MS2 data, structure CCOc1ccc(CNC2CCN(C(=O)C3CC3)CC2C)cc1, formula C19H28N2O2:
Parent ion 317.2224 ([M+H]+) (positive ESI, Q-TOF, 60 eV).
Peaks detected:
| m/z | rel. int. |
|---|---|
| 77.0388 | 17 |
| 79.0537 | 6 |
| 107.0494 | 100 |
